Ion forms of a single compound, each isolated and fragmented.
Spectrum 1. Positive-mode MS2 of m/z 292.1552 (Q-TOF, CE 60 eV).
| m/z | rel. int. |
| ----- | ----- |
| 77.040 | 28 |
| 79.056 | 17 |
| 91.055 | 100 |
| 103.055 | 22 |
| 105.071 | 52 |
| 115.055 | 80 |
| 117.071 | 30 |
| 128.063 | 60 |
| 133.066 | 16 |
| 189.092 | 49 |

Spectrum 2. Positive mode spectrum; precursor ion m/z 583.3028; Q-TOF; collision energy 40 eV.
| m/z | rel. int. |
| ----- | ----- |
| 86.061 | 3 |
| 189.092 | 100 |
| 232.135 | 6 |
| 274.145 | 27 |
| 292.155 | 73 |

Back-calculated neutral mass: 291.1479 from 292.1552 as [M+H]+; 291.1478 from 583.3028 as [2M+H]+.
FORMULA: C16H21NO4
FRAGMENTS: from the [2M+H]+ precursor, 292.155 C16H22NO4+, 274.145 C16H20NO3+, 232.135 C14H18NO2+, 189.092 C12H13O2+, 86.061 C4H8NO+
SMILES: CC(CC(=O)O)NC(=O)c1ccc(C2CCOCC2)cc1
NAME: 3-{[4-(oxan-4-yl)phenyl]formamido}butanoic acid
